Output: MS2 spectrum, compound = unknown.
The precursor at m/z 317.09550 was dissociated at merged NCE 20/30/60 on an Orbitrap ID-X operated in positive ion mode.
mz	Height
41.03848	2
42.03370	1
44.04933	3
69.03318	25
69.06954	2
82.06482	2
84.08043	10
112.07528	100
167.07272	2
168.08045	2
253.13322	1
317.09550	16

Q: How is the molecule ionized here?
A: [M+H]+
Q: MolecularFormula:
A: C16H16N2O3S
Q: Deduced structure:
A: O=C1CCCN1CCN1c2cccc3cccc(c23)S1(=O)=O
